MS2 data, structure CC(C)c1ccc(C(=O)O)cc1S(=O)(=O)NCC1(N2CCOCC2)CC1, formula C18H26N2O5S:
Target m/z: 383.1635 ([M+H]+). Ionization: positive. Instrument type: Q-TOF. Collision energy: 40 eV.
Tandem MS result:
84.081/4 [C5H10N+]  100.076/7 [C5H10NO+]  112.076/100 [C6H10NO+]  140.107/78 [C8H14NO+]  156.126/2 [C8H16N2O+]  383.162/3 [C18H27N2O5S+]
Ion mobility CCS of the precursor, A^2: 187.9
